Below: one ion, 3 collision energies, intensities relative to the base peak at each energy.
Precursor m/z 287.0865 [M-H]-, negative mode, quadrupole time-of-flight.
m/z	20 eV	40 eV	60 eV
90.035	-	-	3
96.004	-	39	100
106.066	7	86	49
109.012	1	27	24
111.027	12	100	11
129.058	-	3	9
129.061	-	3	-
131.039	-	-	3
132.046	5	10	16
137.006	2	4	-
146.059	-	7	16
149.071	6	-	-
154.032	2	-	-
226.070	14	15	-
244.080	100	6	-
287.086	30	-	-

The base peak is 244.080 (C14H14NOS-) when the collision energy is low and 96.004 (C5H4S-) when it is high.
Composition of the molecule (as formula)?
C15H16N2O2S
Can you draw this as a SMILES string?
NC(=O)Cc1ccccc1NC(=O)CCc1ccsc1
